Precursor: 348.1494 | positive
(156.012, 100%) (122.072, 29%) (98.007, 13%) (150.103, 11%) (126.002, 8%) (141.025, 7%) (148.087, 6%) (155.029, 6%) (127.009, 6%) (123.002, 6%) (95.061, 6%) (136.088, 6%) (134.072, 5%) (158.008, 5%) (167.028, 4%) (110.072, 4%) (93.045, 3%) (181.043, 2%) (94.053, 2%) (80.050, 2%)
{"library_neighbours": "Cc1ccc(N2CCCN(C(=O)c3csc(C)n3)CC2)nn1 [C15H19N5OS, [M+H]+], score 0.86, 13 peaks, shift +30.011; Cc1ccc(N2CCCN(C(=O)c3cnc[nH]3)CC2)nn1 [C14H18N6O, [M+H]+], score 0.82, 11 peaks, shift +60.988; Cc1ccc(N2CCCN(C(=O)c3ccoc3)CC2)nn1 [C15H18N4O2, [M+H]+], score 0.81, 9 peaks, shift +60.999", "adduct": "[M+H]+", "neutral_mass": "347.1416", "formula": "C16H21N5O2S", "fragments": "156.012 C6H6NO2S+; 155.029 C6H7N2OS+; 150.103 C8H12N3+; 148.087 C8H10N3+; 126.002 C5H4NOS+; 123.002 C5H3N2S+; 122.072 C6H8N3+; 98.007 C4H4NS+", "smiles": "COCc1nc(C(=O)N2CCCN(c3ccc(C)nn3)CC2)cs1", "instrument": "Bruker timsTOF Pro 2", "collision_energy": "60 eV", "ccs": "173.7"}
